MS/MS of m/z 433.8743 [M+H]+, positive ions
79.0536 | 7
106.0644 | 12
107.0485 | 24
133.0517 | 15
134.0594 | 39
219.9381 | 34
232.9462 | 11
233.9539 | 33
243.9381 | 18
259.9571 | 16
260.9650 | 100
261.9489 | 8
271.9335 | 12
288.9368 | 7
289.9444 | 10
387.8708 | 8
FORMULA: C9H9I2NO3
PRECURSOR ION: C9H10I2NO3+
FRAGMENTS: 289.9444 C9H7IO3+; 271.9335 C9H5IO2+; 260.9650 C8H8INO+; 259.9571 C8H7INO+; 243.9381 C8H5IO+; 233.9539 C7H7IO+; 232.9462 C7H6IO+; 219.9381 C6H5IO+
NP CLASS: Amino acids and Peptides / Small peptides
SMILES: NC(Cc1cc(I)c(O)c(I)c1)C(=O)O
NAME: 3,5-Diiodo-L-tyrosine
INSTRUMENT: Orbitrap ID-X
COLLISION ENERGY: NCE 60
